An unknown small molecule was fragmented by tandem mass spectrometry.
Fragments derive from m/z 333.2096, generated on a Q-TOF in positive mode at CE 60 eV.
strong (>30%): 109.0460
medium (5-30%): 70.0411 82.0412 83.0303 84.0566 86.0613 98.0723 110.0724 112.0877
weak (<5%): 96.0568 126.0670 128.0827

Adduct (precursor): [M+H]+. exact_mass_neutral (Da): 332.2012. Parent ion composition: C18H26FN4O+. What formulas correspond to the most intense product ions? 109.0460 C7H6F+; 98.0723 C4H8N3+; 86.0613 C4H8NO+; 84.0566 C3H6N3+; 70.0411 C2H4N3+. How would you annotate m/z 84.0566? C3H6N3+. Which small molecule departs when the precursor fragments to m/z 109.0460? C11H20N4O. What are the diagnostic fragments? 109.0460 = fluorobenzyl. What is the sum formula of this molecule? C18H25FN4O. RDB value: 8. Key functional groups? tertiary amine; benzene ring; morpholine; aryl fluoride. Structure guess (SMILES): CCn1cnnc1C1CN(C(C)CCc2cccc(F)c2)CCO1.
